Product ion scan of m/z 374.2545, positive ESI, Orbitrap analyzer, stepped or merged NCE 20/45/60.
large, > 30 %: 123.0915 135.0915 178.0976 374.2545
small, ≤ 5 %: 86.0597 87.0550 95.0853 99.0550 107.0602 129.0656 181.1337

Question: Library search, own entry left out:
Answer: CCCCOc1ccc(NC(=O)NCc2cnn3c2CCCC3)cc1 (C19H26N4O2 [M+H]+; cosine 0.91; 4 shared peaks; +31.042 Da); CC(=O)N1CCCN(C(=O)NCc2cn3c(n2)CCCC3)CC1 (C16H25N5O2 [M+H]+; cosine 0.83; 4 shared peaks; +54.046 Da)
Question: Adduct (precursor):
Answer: [M+H]+
Question: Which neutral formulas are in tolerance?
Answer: C20H39NOS2 (-0.2 ppm), C20H31N5O2 (-1.5 ppm), C11H33FN9O2P (-1.8 ppm), C12H33ClFN9O (-2.2 ppm), C17H32FN5O3 (-4.5 ppm); 10 CHNOPSFCl formulas within 5 ppm
Question: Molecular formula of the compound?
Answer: C20H31N5O2
Question: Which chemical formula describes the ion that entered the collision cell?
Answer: C20H32N5O2+
Question: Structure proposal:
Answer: CC(=O)N1CCN(C(=O)NCc2cnc3n2CCCC3)CC12CCCCC2
